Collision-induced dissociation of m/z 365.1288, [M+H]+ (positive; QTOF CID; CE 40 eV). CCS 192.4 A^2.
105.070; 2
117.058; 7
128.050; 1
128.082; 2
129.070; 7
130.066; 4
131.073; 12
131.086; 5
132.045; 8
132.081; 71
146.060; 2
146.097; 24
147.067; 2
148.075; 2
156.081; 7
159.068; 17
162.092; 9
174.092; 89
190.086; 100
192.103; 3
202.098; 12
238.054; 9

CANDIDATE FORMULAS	C13H18F6N2O3 (-1.8 ppm), C16H20N4O4S (+2.7 ppm), C14H28ClF2O2PS (+3.0 ppm), C18H24ClF3S (-6.6 ppm), C22H15F3N2 (+7.7 ppm); 113 CHNOPSFCl formulas within 10 ppm
FORMULA	C16H20N4O4S
RDBE	9
SMILES	CC(C)c1nnc(NS(=O)(=O)c2ccc3c(c2)C(C)(C)CC(=O)N3)o1
NAME	4,4-dimethyl-2-oxo-N-[5-(propan-2-yl)-1,3,4-oxadiazol-2-yl]-1,2,3,4-tetrahydroquinoline-6-sulfonamide
